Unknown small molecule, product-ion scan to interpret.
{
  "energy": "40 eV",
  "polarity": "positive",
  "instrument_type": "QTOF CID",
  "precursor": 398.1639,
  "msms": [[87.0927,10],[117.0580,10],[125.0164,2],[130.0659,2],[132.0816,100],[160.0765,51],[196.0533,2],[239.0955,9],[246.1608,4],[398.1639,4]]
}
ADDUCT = [M+H]+
FORMULA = C22H24ClN3O2
SMILES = C1CCC(C(=O)N2CCN(C(=O)Cc3ccccc3Cl)CC2)c2ncccc21
